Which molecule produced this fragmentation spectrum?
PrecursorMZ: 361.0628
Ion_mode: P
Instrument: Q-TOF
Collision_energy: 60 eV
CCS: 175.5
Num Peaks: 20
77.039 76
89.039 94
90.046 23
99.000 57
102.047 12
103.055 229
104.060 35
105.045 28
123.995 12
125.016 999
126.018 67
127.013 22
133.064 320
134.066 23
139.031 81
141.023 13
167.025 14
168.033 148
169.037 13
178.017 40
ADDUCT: [M+H]+
FRAGMENTS: 139.031 C8H8Cl+; 133.064 C9H9O+; 125.016 C7H6Cl+; 103.055 C8H7+; 89.039 C7H5+
DIAGNOSTIC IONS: 125.016 = chlorobenzyl, 77.039 = phenyl
FORMULA: C17H14Cl2N4O
NAME: N-[5-chloro-2-(1H-1,2,4-triazol-1-yl)phenyl]-3-(4-chlorophenyl)propanamide
SMILES: O=C(CCc1ccc(Cl)cc1)Nc1cc(Cl)ccc1-n1cncn1
